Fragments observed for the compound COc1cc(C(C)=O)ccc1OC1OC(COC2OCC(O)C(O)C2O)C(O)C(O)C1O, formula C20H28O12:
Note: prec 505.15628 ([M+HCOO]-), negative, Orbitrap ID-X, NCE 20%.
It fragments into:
peak_mz, I, annotation
59.01377, 101, C2H3O2-
71.01382, 134, C3H3O2-
89.02443, 317, C3H5O3-
101.02447, 57, C4H5O3-
113.02454, 57, C5H5O3-
125.02451, 153, C6H5O3-
131.03503, 157, C5H7O4-
149.04562, 265, C5H9O5-
165.05571, 348, C9H9O3-
191.05594, 86, C7H11O6-
233.06592, 50, C9H13O7-
293.08646, 1000, 
